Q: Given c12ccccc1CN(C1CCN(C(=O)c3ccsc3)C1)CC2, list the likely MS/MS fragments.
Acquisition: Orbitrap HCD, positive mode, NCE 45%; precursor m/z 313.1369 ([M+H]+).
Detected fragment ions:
idx|m/z|INTENSITY|label
1|96.044|10|C5H6NO+
2|110.990|100|C5H3OS+
3|132.081|3|C9H10N+
4|134.096|3|C9H12N+
5|154.032|4|C7H8NOS+
6|158.096|5|C11H12N+
7|180.048|53|C9H10NOS+
8|209.075|3|C10H13N2OS+
9|285.106|5|C16H17N2OS+
10|313.137|3|C18H21N2OS+
